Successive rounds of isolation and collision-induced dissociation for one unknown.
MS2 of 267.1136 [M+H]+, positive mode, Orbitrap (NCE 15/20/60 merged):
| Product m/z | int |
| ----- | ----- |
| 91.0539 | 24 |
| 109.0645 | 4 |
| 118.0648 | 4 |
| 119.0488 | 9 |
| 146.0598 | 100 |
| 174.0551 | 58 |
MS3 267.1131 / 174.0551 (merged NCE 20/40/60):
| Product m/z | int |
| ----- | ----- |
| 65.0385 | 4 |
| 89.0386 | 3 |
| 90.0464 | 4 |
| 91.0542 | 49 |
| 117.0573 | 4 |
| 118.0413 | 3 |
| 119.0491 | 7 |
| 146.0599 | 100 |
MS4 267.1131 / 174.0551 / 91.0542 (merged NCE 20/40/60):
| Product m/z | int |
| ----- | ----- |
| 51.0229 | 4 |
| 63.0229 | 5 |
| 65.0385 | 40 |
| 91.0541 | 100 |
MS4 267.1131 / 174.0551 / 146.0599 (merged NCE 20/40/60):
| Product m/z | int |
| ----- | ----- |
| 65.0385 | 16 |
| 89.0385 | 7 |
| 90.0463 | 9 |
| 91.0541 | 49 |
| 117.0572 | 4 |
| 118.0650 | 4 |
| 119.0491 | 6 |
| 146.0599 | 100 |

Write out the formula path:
C16H15N2O2+, minus C6H7N gives C10H8NO2+, minus C3HNO2 gives C7H7+
C16H15N2O2+, minus C6H7N gives C10H8NO2+, minus CO gives C9H8NO+
FORMULA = C16H14N2O2
SMILES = O=C(CN1Cc2ccccc2C1=O)Nc1ccccc1
